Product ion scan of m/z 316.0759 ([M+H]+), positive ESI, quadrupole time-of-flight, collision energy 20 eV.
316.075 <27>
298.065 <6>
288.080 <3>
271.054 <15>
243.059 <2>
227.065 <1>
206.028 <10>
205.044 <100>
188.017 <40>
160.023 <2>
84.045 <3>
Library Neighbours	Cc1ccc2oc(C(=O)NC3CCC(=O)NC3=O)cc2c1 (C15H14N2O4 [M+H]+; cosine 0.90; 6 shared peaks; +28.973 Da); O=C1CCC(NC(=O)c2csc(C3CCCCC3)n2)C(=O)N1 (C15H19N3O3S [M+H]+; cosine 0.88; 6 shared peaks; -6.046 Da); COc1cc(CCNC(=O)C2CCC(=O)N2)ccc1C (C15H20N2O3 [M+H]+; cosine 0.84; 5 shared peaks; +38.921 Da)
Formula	C15H13N3O3S
Fragments	298.065 C15H12N3O2S+; 271.054 C14H11N2O2S+; 205.044 C10H9N2OS+; 188.017 C10H6NOS+
Neutral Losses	H2O (water) to 298.065, CH3NO (formamide (or NH3 + CO)) to 271.054
Groups	amide, imide, benzene ring, thiazole
Smiles	O=C1CCC(NC(=O)c2nc(-c3ccccc3)cs2)C(=O)N1
